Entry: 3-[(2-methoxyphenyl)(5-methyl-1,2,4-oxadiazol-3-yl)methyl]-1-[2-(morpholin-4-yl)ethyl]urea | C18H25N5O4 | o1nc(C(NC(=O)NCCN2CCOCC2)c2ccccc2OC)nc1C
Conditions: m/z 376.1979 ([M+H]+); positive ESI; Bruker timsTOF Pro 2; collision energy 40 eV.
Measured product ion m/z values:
[
107.050, 100 = C7H7O+
113.072, 5 = C5H9N2O+
114.092, 53 = C6H12NO+
131.118, 5 = C6H15N2O+
136.076, 4 = C8H10NO+
157.098, 98 = C7H13N2O2+
161.071, 8 = C9H9N2O+
203.082, 47 = C11H11N2O2+
]
CCS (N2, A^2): 190.6
